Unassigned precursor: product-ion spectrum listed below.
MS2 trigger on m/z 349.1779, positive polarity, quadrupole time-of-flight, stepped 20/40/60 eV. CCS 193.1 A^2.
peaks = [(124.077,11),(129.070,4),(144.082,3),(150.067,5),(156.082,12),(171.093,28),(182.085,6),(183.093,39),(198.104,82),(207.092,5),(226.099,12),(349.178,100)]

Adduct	[M+H]+
Neutral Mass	348.1699
Precursor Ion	C19H21N6O+
Formula	C19H20N6O
Groups	amide; benzene ring; imidazole
Name	1-cyclobutyl-4-{1-phenyl-1H,4H,5H,6H,7H-imidazo[4,5-c]pyridine-5-carbonyl}-1H-1,2,3-triazole
Smiles	O=C(c1cn(C2CCC2)nn1)N1CCc2c(ncn2-c2ccccc2)C1
